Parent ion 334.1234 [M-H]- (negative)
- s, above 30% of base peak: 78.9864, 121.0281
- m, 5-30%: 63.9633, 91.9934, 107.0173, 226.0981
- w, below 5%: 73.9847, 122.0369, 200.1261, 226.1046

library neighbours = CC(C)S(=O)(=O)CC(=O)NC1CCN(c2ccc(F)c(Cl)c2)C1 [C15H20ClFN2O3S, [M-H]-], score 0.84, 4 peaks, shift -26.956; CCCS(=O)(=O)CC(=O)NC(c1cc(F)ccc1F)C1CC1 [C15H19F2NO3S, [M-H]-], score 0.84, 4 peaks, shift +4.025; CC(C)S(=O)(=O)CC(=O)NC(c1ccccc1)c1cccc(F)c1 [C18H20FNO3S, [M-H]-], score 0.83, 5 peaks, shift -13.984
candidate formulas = C16H21N3O3S (+0.9 ppm), C15H23ClFNO4 (+2.1 ppm), C13H25ClF3NOS (+2.8 ppm), C13H23Cl2N5O (+8.1 ppm), C13H25N3O3S2 (-9.1 ppm); 57 CHNOPSFCl formulas within 10 ppm
formula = C16H21N3O3S
fragments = 226.0981 C13H12N3O-, 107.0173 C3H7O2S-, 78.9864 CH3O2S-, 63.9633 O2S-
smiles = Cc1ccccc1CCc1cc(NC(=O)C(C)S(C)(=O)=O)[nH]n1
instrument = Bruker timsTOF Pro 2
collision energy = 60 eV
ccs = 188.0
